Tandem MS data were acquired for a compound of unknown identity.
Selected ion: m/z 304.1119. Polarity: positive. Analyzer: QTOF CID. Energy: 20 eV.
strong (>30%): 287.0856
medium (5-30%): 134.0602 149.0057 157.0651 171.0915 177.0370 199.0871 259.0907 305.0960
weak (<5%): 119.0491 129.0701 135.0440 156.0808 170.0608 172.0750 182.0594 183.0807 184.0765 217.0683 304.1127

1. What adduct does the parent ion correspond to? [M+H]+
2. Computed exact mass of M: 303.1041
3. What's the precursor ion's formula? C15H18N3O2S+
4. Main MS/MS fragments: 287.0856 C15H15N2O2S+; 177.0370 C10H9OS+; 134.0602 C8H8NO+
5. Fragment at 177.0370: C10H9OS+
6. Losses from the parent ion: H3N (ammonia) to 287.0856
7. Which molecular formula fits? C15H17N3O2S
8. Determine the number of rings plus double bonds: 9
9. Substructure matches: amide, thioether, benzene ring
10. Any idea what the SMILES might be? c1(C2CC2)noc(C(C)SCc2cccc(C(N)=O)c2)n1
